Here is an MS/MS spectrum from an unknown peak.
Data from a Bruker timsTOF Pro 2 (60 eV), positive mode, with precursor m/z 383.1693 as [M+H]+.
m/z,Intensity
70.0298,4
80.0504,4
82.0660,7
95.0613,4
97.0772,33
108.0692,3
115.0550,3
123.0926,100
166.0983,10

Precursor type [M+H]+; M(neutral) = 383.1693 - 1.0073 = 382.1620 Da.
Mass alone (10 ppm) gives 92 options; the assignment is C18H21F3N4O2, error +0.9 ppm, RDBE 9.
Given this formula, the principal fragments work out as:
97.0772 C5H9N2+, loss of C13H13F3N2O2
70.0298 C3H4NO+, loss of C15H18F3N3O
For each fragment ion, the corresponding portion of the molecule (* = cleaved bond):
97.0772 *c1cn(C)nc1C
70.0298 *C(=O)NC(*)C
Output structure Cc1nn(C)cc1C(C)NC(=O)NC1(c2cccc(OC(F)(F)F)c2)CC1, formula C18H21F3N4O2.
